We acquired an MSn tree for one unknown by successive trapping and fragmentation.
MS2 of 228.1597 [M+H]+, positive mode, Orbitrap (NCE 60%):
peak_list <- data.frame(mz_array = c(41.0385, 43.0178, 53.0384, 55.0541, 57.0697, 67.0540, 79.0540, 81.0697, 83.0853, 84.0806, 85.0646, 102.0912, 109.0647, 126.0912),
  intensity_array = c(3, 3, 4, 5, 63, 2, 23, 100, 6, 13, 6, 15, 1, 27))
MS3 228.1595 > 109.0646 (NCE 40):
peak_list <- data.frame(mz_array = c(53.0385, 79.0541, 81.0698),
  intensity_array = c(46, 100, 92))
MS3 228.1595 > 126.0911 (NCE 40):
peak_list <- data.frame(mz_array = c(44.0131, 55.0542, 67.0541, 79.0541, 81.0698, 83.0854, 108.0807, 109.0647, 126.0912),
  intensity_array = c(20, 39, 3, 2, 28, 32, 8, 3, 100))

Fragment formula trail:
C12H22NO3+ -(C5H13NO2)-> C7H9O+
C12H22NO3+ -(C5H10O2)-> C7H12NO+
FORMULA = C12H21NO3
SMILES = CC(C)(C)C(=O)NC1CCC(C(=O)O)CC1
NAME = 4-(2,2-dimethylpropanamido)cyclohexane-1-carboxylic acid
